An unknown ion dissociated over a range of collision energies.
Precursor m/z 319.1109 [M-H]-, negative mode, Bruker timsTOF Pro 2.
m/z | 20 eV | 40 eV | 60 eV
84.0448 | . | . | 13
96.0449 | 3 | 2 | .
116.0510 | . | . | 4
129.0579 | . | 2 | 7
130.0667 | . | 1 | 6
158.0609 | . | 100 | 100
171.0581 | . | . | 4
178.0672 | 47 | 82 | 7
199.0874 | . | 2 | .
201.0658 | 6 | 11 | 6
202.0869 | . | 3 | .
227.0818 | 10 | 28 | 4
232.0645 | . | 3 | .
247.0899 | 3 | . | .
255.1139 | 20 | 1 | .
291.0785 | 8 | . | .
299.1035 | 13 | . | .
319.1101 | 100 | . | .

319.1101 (C16H16FN2O4-) is most intense at low collision energy but is overtaken by 158.0609 (C10H8NO-) at high collision energy.
{"fragments": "299.1035 C16H15N2O4-, 255.1139 C15H15N2O2-, 227.0818 C13H11N2O2-, 201.0658 C11H9N2O2-, 178.0672 C10H9FNO-, 158.0609 C10H8NO-, 84.0448 C4H6NO-", "formula": "C16H17FN2O4", "smiles": "O=C(NC1(C(=O)O)CCC1)c1cc(N2CCCC2=O)ccc1F"}
